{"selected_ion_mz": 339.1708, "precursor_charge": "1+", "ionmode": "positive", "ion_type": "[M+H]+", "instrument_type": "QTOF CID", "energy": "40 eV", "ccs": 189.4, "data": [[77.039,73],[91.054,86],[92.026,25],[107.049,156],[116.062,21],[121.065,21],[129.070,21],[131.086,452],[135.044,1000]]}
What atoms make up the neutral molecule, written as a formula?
C20H22N2O3
Assigned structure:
COc1cccc(C(=O)NCC(=O)NC2(C)Cc3ccccc3C2)c1
So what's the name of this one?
2-[(3-methoxyphenyl)formamido]-N-(2-methyl-2,3-dihydro-1H-inden-2-yl)acetamide
